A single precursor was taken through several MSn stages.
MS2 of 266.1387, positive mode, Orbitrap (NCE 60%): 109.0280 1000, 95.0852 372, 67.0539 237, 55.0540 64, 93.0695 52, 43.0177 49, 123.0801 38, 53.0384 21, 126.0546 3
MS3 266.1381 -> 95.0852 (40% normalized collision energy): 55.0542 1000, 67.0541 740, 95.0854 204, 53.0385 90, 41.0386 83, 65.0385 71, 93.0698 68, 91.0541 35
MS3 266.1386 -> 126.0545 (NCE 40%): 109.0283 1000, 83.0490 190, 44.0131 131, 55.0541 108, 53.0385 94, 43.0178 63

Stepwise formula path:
C14H20NO4+ -(C7H9NO4)-> C7H11+
C14H20NO4+ -(C8H12O2)-> C6H8NO2+
adduct	[M+H]+
formula	C14H19NO4
smiles	Cc1occc1C(=O)NC1CCCCCC1C(=O)O
